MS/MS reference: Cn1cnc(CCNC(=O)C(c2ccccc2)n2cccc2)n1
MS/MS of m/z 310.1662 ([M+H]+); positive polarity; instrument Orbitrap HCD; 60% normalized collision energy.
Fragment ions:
{54.0338, 3}; {57.0447, 6}; {91.0542, 29}; {96.0444, 3}; {106.0651, 4}; {110.0713, 100}; {125.0822, 2}; {127.0979, 4}; {128.0621, 3}; {129.0699, 19}; {156.0808, 83}; {184.0759, 2}; {215.1295, 22}
